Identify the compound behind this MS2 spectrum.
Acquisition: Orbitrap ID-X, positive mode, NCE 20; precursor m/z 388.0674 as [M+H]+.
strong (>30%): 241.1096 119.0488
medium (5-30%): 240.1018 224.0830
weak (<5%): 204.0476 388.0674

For [M+H]+ the neutral molecule weighs 388.0674 - 1.0073 = 387.0601.
86 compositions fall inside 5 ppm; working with C19H17NO4S2 (+0.6 ppm; RDBE 12).
Consistent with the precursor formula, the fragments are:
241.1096 C15H15NO2+, loss of C4H3O2S2
240.1018 C15H14NO2+, loss of C4H4O2S2
224.0830 C15H12O2+, loss of C4H6NO2S2
119.0488 C8H7O+, loss of C11H11NO3S2
Annotation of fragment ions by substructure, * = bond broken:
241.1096 *N(C(=O)c1ccccc1C)c1ccc(OC)cc1
240.1018 *N(C(=O)c1ccccc1C)c1ccc(OC)cc1
119.0488 *C(=O)c1ccccc1C
Output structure COc1ccc(N(C(=O)c2ccccc2C)S(=O)(=O)c2cccs2)cc1, formula C19H17NO4S2.
